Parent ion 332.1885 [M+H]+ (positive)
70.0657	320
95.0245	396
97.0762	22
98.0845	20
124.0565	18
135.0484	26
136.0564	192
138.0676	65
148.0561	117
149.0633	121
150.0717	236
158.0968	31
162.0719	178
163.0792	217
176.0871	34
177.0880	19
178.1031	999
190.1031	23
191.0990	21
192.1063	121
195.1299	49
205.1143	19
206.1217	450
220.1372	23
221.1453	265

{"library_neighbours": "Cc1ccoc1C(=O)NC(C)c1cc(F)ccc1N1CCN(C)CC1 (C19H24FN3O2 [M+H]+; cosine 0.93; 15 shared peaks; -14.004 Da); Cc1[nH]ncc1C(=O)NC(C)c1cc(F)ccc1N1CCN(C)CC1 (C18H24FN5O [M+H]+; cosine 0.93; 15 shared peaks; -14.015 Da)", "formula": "C17H22FN5O", "fragments": "221.1453 C13H18FN2+; 206.1217 C12H15FN2+; 178.1031 C11H13FN+; 163.0792 C10H10FN+; 150.0717 C9H9FN+; 136.0564 C8H7FN+; 95.0245 C4H3N2O+; 70.0657 C4H8N+", "smiles": "CC(NC(=O)c1cc[nH]n1)c1cc(F)ccc1N1CCN(C)CC1", "name": "N-{1-[5-fluoro-2-(4-methylpiperazin-1-yl)phenyl]ethyl}-1H-pyrazole-3-carboxamide", "instrument": "Bruker timsTOF Pro 2", "collision_energy": "40 eV", "ccs": "176.8"}
